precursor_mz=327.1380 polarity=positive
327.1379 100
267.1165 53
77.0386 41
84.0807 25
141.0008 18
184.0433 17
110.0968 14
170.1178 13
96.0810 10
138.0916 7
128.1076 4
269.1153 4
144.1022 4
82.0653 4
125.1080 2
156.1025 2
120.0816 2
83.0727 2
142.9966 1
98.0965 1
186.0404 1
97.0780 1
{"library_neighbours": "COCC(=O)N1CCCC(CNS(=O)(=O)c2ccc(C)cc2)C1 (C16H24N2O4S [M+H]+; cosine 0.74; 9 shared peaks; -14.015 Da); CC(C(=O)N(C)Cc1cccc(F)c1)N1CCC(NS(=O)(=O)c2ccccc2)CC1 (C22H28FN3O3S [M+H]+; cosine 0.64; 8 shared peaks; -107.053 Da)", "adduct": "[M+H]+", "formula": "C15H22N2O4S", "diagnostic_ions": "84.0807 = tetrahydropyridinium (piperidine type); 77.0386 = phenyl", "rdbe": "6", "smiles": "COC(=O)C1CCCCN1CCNS(=O)(=O)c1ccccc1", "name": "methyl 1-(2-benzenesulfonamidoethyl)piperidine-2-carboxylate", "instrument": "Bruker timsTOF Pro 2", "collision_energy": "stepped 20/40/60 eV", "ccs": "170.9"}
